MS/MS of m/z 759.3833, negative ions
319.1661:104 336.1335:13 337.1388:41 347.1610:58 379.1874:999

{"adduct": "[2M-H]-", "neutral_mass": "380.1947", "formula": "C19H28N2O6", "smiles": "COc1cc(C(=O)N2CCOC(CN(C)CC(=O)O)C2)ccc1OC(C)C", "instrument": "Bruker timsTOF Pro 2", "collision_energy": "40 eV", "ccs": "268.3"}
